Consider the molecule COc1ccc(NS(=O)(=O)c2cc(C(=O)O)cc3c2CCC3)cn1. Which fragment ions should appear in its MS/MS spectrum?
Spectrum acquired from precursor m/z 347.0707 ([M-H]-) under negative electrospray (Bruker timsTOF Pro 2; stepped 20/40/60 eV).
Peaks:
m/z (Th);Abundance;assignment
347.072;100;C16H15N2O5S-
108.033;92;C5H4N2O-
123.057;56;C6H7N2O-
187.018;42;C6H7N2O3S-
180.025;21;C9H8O2S-
303.083;8;C15H15N2O3S-
161.061;6;C10H9O2-
288.058;4;C14H12N2O3S-
225.023;4;C10H9O4S-
63.963;4;O2S-
332.048;3;C15H12N2O5S-
239.120;3;
CCS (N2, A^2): 179.2
